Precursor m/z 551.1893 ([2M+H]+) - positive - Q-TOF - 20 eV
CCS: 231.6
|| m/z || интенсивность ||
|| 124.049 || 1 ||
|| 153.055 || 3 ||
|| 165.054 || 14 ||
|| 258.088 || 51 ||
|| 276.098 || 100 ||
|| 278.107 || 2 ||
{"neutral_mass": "275.0906", "formula": "C13H13N3O4", "fragments": "276.098 C13H14N3O4+, 258.088 C13H12N3O3+, 165.054 C9H9O3+", "groups": "carboxylic acid; amide; methoxy; benzene ring; pyrazole", "name": "2-methoxy-5-{[(1H-pyrazol-4-yl)formamido]methyl}benzoic acid", "smiles": "COc1ccc(CNC(=O)c2cn[nH]c2)cc1C(=O)O"}
